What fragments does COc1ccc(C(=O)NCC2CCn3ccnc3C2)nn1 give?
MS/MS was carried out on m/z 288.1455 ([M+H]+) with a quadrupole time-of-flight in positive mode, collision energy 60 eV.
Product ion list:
(81.045) 23 <C4H5N2+>; (82.053) 16 <C4H6N2+>; (95.061) 8 <C5H7N2+>; (106.053) 6 <C6H6N2+>; (107.061) 12 <C6H7N2+>; (119.061) 13 <C7H7N2+>; (120.068) 12 <C7H8N2+>; (121.077) 100 <C7H9N2+>; (133.076) 7 <C8H9N2+>; (135.092) 16 <C8H11N2+>; (178.098) 72 <C9H12N3O+>
CCS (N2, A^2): 166.2
